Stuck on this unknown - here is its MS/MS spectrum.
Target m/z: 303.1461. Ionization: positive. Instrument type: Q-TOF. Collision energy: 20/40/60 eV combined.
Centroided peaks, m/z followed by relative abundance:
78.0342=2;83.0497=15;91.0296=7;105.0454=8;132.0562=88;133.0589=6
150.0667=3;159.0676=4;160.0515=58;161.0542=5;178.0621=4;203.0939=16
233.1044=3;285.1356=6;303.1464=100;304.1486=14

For [M+H]+ the neutral molecule weighs 303.1461 - 1.0073 = 302.1388.
Only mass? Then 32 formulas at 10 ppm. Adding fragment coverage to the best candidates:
C13H23N2O4P -2.4 ppm, 90%
C14H23ClN2O3 -3.0 ppm, 83%
C15H18N4O3 +3.1 ppm, 90%
C13H15FN8 -5.1 ppm, 84%
C11H22F3N2O2P +5.7 ppm, 87%
Coverage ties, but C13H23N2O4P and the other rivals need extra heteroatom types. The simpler C15H18N4O3 is right (+3.1 ppm; RDBE 9).
Reading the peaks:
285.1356 C15H17N4O2+, loss of water (H2O)
233.1044 C11H13N4O2+, loss of C4H6O
203.0939 C10H11N4O+, loss of C5H8O2
160.0515 C8H6N3O+, loss of C7H13NO2
159.0676 C8H7N4+, loss of C7H12O3
132.0562 C7H6N3+, loss of C8H13NO3
83.0497 C5H7O+, loss of C10H12N4O2
Compound: 9-{3-methyl-3H-imidazo[4,5-b]pyridine-7-carbonyl}-2,6-dioxa-9-azaspiro[4.5]decane. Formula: C15H18N4O3. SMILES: Cn1cnc2c(C(=O)N3CCOC4(CCOC4)C3)ccnc21.
